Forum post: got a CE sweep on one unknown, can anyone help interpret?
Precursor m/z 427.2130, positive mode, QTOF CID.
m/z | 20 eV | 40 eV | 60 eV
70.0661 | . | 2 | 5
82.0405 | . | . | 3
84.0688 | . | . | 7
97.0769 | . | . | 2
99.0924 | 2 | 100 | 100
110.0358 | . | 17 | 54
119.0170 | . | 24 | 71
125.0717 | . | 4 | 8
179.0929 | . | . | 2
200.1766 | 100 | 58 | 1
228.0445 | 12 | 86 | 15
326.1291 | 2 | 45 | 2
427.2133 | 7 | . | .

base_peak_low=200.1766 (C10H22N3O+); base_peak_high=99.0924 (C5H11N2+)
- Determine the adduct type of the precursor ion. [M+H]+
- Based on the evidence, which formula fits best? C18H30N6O4S
- Proposed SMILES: C1(n2nccc2NC(=O)N2CCN(CC(=O)N(CC)CC)CC2)CCS(=O)(=O)C1
